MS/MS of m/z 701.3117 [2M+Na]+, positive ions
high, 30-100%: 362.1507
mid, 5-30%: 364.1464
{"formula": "C16H25N3O3S", "fragments": "362.1507 C16H25N3NaO3S+", "instrument": "Bruker timsTOF Pro 2", "collision_energy": "60 eV", "ccs": "274.1"}
